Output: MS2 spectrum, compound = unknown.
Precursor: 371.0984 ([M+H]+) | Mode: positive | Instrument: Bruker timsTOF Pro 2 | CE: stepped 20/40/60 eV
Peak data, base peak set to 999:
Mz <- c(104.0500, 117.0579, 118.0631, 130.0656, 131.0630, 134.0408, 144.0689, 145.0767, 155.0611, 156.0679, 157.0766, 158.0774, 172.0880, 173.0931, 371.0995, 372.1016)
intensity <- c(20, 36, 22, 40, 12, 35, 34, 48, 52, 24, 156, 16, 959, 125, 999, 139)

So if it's [M+H]+, the molecule itself is 371.0984 - 1.0073 = 370.0911 Da.
Formula: C18H15FN4O2S, +3.1 ppm, RDBE 13 (one of 145 candidates at 10 ppm).
Top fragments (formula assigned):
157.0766 C10H9N2+, loss of C8H7FN2O2S
134.0408 C8H5FN+, loss of C10H11N3O2S
Structural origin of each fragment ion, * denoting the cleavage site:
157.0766 *Cc1ccccc1-n1ccnc1
134.0408 *Cc1ccc(C#N)cc1F
What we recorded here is 1-(4-cyano-2-fluorophenyl)-N-{[2-(1H-imidazol-1-yl)phenyl]methyl}methanesulfonamide, with formula C18H15FN4O2S and SMILES N#Cc1ccc(CS(=O)(=O)NCc2ccccc2-n2ccnc2)c(F)c1.
